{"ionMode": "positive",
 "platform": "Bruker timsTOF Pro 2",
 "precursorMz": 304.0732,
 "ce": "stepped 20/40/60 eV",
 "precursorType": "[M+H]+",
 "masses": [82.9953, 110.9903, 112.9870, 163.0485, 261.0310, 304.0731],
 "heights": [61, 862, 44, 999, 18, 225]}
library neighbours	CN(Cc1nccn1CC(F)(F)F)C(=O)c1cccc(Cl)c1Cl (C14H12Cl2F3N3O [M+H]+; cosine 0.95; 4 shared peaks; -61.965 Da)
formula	C12H12F3N3OS
fragments	163.0485 C6H6F3N2+; 110.9903 C5H3OS+; 82.9953 C4H3S+
smiles	CN(Cc1nccn1CC(F)(F)F)C(=O)c1cccs1
